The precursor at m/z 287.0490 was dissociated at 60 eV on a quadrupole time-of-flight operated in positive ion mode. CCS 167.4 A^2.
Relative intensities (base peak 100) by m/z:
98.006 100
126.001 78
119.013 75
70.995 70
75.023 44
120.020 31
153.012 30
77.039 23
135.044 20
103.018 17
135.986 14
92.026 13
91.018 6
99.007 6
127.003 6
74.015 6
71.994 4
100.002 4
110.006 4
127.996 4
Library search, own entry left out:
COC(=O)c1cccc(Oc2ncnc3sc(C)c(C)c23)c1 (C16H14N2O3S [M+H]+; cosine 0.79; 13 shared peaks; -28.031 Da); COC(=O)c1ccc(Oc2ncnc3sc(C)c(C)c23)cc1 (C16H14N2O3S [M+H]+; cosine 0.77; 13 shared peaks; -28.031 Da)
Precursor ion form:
[M+H]+
Formula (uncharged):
C14H10N2O3S
Which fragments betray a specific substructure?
77.039 = phenyl
Hydrogen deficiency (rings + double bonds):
11
Which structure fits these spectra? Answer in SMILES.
COC(=O)c1cccc(Oc2ncnc3ccsc23)c1
Name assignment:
methyl 3-{thieno[3,2-d]pyrimidin-4-yloxy}benzoate
